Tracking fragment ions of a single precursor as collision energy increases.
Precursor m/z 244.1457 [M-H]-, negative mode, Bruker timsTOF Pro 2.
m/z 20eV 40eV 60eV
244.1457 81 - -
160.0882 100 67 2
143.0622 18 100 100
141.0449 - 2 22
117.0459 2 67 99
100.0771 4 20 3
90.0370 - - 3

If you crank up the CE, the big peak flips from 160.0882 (C9H10N3-) to 143.0622 (C9H7N2-).
Q: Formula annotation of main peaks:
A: 160.0882 C9H10N3-, 143.0622 C9H7N2-, 141.0449 C9H5N2-, 117.0459 C7H5N2-, 100.0771 C5H10NO-
Q: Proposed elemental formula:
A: C14H19N3O
Q: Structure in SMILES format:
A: CCCCC(=O)NC(C)c1nc2ccccc2[nH]1
